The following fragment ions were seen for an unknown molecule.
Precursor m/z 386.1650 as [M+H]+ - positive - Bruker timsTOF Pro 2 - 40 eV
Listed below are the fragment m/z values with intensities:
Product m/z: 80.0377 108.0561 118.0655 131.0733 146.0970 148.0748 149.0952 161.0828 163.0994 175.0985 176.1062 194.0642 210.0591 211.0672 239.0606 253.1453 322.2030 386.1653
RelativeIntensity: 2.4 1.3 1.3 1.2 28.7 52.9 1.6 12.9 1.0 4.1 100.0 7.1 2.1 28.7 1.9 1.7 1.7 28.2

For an [M+H]+ ion, the uncharged species has mass 386.1650 - 1.0073 = 385.1577 Da.
Formula: C19H23N5O2S, +1.2 ppm, RDBE 11 (one of 87 candidates at 10 ppm).
Major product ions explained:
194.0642 C10H12NOS+, loss of C9H12N4O
175.0985 C9H11N4+, loss of C10H13NO2S
161.0828 C8H9N4+, loss of C11H15NO2S
146.0970 C10H12N+, loss of C9H12N4O2S
Each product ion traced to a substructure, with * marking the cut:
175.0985 *Nc1ccc2nnc(C(C)C)n2c1
146.0970 *c1ccc2c(c1)N(C)CCC2
Everything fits 1-methyl-N-[3-(propan-2-yl)-[1,2,4]triazolo[4,3-a]pyridin-6-yl]-1,2,3,4-tetrahydroquinoline-7-sulfonamide, C19H23N5O2S, SMILES CC(C)c1nnc2ccc(NS(=O)(=O)c3ccc4c(c3)N(C)CCC4)cn12.
